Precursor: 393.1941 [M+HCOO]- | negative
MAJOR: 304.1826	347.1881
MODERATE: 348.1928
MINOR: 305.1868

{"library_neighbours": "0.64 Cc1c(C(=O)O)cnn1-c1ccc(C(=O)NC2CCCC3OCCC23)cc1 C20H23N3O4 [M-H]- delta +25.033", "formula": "C18H25FN4O2", "fragments": "347.1881 C18H24FN4O2-, 304.1826 C17H23FN3O-", "smiles": "NC(=O)N1CCC(NC(=O)C2CCCCN2Cc2ccc(F)cc2)C1", "instrument": "Bruker timsTOF Pro 2", "collision_energy": "20 eV", "ccs": "194.9"}
